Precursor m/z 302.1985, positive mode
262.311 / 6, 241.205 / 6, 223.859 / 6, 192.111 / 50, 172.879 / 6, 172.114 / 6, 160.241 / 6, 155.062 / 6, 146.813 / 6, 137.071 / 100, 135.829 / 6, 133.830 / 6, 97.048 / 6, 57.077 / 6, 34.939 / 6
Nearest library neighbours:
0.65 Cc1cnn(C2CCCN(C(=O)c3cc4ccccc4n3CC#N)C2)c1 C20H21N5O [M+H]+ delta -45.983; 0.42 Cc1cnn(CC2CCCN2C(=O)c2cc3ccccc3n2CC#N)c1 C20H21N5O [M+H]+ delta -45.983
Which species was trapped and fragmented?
[M+H]+
Monoisotopic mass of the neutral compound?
301.1903
State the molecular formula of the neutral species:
C16H23N5O
Formula, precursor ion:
C16H24N5O+
Formula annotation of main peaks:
137.071 C7H9N2O+
Can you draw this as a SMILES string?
Cc1nn(C)c(C)c1C(=O)N1CCCCC1c1ccnn1C
What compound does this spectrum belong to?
2-(1-methyl-1H-pyrazol-5-yl)-1-(1,3,5-trimethyl-1H-pyrazole-4-carbonyl)piperidine
Instrument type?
Bruker timsTOF Pro 2
Which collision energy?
20 eV
CCS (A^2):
251.6
